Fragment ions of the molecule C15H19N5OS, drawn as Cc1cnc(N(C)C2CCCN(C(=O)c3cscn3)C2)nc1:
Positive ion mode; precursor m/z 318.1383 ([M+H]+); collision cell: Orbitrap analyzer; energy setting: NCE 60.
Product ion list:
peak_list <- data.frame(mz = c(233.1397, 195.0585, 177.0480, 163.0864, 148.0866, 141.0114, 129.9953, 124.0866, 111.9849, 105.0331, 96.0553, 95.0487, 86.0054, 68.0240, 67.0539),
  intensity = c(135, 48, 29, 78, 67, 79, 1000, 65, 567, 110, 31, 30, 30, 38, 54),
  annotation = c("C12H17N4O+", "C9H11N2OS+", "C9H9N2S+", NA, "C8H10N3+", "C5H5N2OS+", NA, "C6H10N3+", "C4H2NOS+", NA, NA, "C6H7O+", "C3H4NS+", NA, "C5H7+"))
